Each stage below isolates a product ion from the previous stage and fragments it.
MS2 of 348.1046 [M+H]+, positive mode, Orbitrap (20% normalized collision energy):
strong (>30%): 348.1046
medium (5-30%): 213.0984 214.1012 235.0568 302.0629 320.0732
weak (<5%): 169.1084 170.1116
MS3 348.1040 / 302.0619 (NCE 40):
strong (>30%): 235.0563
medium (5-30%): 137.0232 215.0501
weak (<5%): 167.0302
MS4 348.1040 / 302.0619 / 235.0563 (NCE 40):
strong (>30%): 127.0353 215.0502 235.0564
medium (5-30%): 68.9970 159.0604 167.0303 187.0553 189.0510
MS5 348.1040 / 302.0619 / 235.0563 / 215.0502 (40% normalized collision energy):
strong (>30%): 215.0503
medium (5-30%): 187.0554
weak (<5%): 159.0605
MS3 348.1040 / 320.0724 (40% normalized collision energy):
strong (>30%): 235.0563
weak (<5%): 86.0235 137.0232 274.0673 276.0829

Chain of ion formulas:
C18H16F2NO4+, minus C2H6O gives C16H10F2NO3+, minus C3HNO gives C13H9F2O2+, minus FH gives C13H8FO2+
C18H16F2NO4+, minus C2H4 gives C16H12F2NO4+
- Identify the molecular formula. C18H15F2NO4
- What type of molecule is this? Neoflavonoids
- Output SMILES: CCOC(=O)C1=C(N)Oc2cc(O)ccc2C1c1ccc(F)cc1F
